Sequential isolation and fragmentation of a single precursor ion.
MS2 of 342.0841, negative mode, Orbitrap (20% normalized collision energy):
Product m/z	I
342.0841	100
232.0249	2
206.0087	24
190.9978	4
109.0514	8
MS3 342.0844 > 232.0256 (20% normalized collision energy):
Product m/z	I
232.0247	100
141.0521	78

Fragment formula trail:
C13H14F2N5O2S- -(C4H6N4)-> C9H8F2NO2S-
Which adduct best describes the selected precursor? [M-H]-
Formula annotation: C13H15F2N5O2S
Candidate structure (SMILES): O=S(=O)(c1cccc(C(F)F)c1)N1CCN(c2ncn[nH]2)CC1
Give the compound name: 1-[3-(difluoromethyl)benzenesulfonyl]-4-(1H-1,2,4-triazol-3-yl)piperazine
